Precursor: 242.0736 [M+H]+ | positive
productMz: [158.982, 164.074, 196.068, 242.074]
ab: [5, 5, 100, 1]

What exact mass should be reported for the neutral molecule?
241.0663
Molecular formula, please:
C10H9F2N3O2
Parent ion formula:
C10H10F2N3O2+
Rings/DBs:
7
Which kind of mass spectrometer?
Orbitrap ID-X
Which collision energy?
NCE 30
